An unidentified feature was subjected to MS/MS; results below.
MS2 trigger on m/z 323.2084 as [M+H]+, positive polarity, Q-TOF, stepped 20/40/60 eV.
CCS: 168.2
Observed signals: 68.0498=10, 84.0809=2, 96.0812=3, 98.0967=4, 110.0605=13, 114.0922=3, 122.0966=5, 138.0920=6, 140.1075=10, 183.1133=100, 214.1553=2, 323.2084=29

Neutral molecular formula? C16H26N4O3. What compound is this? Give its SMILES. Cc1noc(C)c1CN(C)C(=O)NCC1CN2CCCC2CO1.
